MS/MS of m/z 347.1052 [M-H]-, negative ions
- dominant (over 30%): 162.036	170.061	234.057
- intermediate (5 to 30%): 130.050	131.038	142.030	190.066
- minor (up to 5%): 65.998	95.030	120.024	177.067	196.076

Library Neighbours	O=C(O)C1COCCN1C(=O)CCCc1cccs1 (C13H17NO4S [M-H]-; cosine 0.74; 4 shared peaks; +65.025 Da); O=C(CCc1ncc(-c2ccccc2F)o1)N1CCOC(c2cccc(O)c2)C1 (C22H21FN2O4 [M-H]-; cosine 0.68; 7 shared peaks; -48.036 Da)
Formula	C17H17FN2O5
Fragments	170.061 C11H8NO-, 162.036 C9H5FNO-, 142.030 C9H4NO-, 130.050 C5H8NO3-, 65.998 C3NO-
Rdbe	10
Smiles	O=C(O)C1COCCN1C(=O)CCc1ncc(-c2ccccc2F)o1
Name	4-{3-[5-(2-fluorophenyl)-1,3-oxazol-2-yl]propanoyl}morpholine-3-carboxylic acid
Instrument	Bruker timsTOF Pro 2
Collision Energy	40 eV
Ccs	180.0
